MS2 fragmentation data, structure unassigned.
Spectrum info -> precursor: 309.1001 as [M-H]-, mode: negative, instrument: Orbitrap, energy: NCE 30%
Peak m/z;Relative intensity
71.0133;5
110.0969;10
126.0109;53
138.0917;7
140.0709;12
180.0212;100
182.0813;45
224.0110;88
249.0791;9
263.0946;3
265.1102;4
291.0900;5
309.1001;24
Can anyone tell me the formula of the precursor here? C15H18ClN2O3-. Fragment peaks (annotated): 224.0110 C10H7ClNO3-; 182.0813 C9H12NO3-; 180.0212 C9H7ClNO-; 140.0709 C7H10NO2-; 126.0109 C6H5ClN-. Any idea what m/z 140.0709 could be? C7H10NO2-. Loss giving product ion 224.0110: C5H11N. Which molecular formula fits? C15H19ClN2O3. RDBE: 7. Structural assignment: O=C(CC(NC1CCCC1)C(=O)O)Nc1cccc(Cl)c1.
